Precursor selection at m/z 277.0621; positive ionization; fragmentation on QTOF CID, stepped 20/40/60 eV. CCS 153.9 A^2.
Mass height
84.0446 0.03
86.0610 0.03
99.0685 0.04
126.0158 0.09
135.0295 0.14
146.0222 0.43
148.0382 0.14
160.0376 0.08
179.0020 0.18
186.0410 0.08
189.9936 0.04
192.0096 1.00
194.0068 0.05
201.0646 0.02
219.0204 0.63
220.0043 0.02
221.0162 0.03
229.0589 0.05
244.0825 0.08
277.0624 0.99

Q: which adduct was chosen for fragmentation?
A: [M+H-H2O]+
Q: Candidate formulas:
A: C9H7F5N6 (+0.5 ppm), C11H13F3N2O2S (+1.4 ppm), C9H16ClN4O3P (+1.8 ppm), C13H20ClFS2 (-8.5 ppm); 57 CHNOPSFCl formulas within 10 ppm
Q: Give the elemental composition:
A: C11H13F3N2O2S
Q: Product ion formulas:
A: 219.0204 C8H6F3N2S+; 192.0096 C7H5F3NS+; 179.0020 C6H4F3NS+; 148.0382 C6H5F3N+; 146.0222 C6H3F3N+
Q: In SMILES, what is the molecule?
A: CC(CO)NC(=O)CSc1ccc(C(F)(F)F)cn1
